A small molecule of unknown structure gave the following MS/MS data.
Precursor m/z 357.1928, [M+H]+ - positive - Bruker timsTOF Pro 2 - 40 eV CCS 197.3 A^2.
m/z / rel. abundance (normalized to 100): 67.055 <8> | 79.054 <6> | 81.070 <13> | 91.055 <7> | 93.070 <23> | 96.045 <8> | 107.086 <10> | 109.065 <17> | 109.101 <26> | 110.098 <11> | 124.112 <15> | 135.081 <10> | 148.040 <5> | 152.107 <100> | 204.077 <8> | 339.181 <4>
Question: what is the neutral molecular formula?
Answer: C19H24N4O3
Question: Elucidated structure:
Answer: Cc1noc(COc2ccc(NC(=O)CC3CC4CCC(C3)N4)cc2)n1
